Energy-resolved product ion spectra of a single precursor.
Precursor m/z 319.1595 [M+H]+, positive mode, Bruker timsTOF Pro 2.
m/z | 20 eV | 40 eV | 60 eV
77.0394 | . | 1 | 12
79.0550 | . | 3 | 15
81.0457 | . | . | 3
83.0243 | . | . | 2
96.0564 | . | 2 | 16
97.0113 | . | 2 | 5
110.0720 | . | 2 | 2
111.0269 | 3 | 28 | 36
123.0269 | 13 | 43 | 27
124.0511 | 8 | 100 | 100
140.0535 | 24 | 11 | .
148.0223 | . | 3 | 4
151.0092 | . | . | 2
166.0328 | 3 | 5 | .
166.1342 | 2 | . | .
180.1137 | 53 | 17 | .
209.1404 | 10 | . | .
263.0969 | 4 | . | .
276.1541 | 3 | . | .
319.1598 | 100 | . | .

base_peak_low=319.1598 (C16H23N4OS+); base_peak_high=124.0511 (C5H6N3O+)
Q: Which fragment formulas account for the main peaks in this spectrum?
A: 180.1137 C9H14N3O+, 140.0535 C7H10NS+, 124.0511 C5H6N3O+, 123.0269 C7H7S+, 111.0269 C6H7S+, 96.0564 C4H6N3+
Q: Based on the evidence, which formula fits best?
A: C16H22N4OS
Q: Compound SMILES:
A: CCC(C)n1nc(NC(=O)N2CCc3sccc3C2)cc1C
